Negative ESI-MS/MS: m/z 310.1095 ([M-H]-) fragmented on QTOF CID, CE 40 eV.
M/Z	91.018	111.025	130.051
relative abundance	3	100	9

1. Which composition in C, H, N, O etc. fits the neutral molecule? C15H18FNO5
2. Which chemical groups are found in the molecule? carboxylic acid, amide, benzene ring, morpholine, aryl fluoride
3. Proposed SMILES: O=C(O)C1COCCN1C(=O)CCCOc1ccc(F)cc1
